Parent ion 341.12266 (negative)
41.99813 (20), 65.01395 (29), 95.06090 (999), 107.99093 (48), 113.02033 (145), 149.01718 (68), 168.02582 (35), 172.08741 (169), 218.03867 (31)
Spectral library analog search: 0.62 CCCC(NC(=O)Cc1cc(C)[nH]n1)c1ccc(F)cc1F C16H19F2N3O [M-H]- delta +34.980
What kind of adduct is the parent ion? [M-H]-
Write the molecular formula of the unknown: C18H16F2N4O
Q: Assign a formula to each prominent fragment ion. 172.08741 C10H10N3-; 113.02033 C6H3F2-; 95.06090 C5H7N2-
Substructure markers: 41.99813 = cyanate
Degrees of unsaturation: 12
Proposed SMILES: Cc1cc(C)n(-c2ccc(C(=O)NCc3cc(F)cc(F)c3)cn2)n1
Which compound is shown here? N-[(3,5-DIFLUOROPHENYL)METHYL]-6-(3,5-DIMETHYL-1H-PYRAZOL-1-YL)PYRIDINE-3-CARBOXAMIDE
Instrument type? Orbitrap ID-X
Which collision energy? 60% (normalized)
